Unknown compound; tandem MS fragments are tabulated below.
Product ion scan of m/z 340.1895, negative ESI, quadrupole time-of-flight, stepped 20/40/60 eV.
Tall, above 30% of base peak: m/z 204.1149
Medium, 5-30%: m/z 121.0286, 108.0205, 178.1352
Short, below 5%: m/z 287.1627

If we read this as [M-H]-, the neutral should be 340.1895 + 1.0073 = 341.1968 Da.
Taking C17H23N7O from the 31 candidates at 10 ppm (+1.1 ppm error, RDBE 10).
Main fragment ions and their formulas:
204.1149 C11H14N3O-, loss of C6H8N4
178.1352 C10H16N3-, loss of C7H6N4O
108.0205 C4H2N3O-, loss of C13H20N4
Bond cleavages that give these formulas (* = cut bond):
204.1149 *C(=O)Nc1cc(CC2CCCCC2)n[nH]1
178.1352 *Nc1cc(CC2CCCCC2)n[nH]1
ID: N#CCCn1ccc(NC(=O)Nc2cc(CC3CCCCC3)n[nH]2)n1  FORMULA: C17H23N7O
